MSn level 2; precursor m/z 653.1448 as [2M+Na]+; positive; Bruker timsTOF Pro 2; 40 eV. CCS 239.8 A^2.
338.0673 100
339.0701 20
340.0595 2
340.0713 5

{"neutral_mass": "315.0777", "formula": "C13H17NO6S"}
